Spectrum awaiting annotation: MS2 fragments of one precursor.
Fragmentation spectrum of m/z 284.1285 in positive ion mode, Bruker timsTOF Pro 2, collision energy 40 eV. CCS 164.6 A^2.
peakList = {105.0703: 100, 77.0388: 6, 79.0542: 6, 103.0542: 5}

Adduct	[M+H]+
Neutral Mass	283.1208
Precursor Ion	C17H18NO3+
Fragments	105.0703 C8H9+; 103.0542 C8H7+; 79.0542 C6H7+; 77.0388 C6H5+
Diagnostic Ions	77.0388 = phenyl
Formula	C17H17NO3
Rdbe	10
Groups	ester, benzene ring, pyridine
Smiles	Cc1cccc(COC(=O)c2cc3c([nH]c2=O)CCC3)c1
